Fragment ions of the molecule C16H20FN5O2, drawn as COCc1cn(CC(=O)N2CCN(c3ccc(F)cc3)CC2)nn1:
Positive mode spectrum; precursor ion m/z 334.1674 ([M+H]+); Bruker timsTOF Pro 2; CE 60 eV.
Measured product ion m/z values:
mz,intensity,formula
95.030,70,C6H4F+
98.061,19,C5H8NO+
109.046,26,C7H6F+
122.041,100,C7H5FN+
124.056,29,C7H7FN+
135.048,36,C8H6FN+
136.056,30,C8H7FN+
137.065,9,C8H8FN+
138.072,49,C8H9FN+
146.042,8,C9H5FN+
148.056,18,C9H7FN+
149.050,8,C8H6FN2+
150.073,49,C9H9FN+
163.067,17,C9H8FN2+
177.082,13,C10H10FN2+
178.092,25,C10H11FN2+
CCS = 176.0
